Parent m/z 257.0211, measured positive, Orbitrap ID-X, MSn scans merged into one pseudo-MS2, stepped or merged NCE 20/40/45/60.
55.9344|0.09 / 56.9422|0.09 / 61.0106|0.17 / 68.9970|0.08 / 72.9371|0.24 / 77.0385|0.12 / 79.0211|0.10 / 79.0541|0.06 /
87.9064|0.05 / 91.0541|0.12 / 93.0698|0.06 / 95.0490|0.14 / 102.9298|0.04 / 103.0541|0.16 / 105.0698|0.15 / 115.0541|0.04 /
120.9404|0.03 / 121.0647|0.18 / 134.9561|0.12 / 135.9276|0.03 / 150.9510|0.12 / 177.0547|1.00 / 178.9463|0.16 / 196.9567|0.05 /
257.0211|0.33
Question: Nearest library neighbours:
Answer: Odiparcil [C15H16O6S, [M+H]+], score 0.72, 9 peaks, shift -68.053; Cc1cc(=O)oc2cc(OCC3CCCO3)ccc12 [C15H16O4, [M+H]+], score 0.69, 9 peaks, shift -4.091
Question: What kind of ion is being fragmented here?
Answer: [M+H]+
Question: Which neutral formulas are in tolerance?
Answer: C11H9ClO5 (-0.1 ppm), C10H9O6P (+0.6 ppm), C9H11ClF2O2S (+0.7 ppm), C9H5FN2O6 (+2.6 ppm), C7H7F3N2O3S (+3.4 ppm); 17 CHNOPSFCl formulas within 5 ppm
Question: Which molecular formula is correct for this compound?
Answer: C10H9O6P
Question: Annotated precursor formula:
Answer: C10H10O6P+
Question: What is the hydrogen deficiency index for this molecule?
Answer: 7
Question: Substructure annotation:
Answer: phosphate; benzene ring
Question: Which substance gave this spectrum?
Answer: 4-Methylumbelliferyl phosphate
Question: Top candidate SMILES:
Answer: Cc1cc(=O)oc2cc(OP(=O)(O)O)ccc12
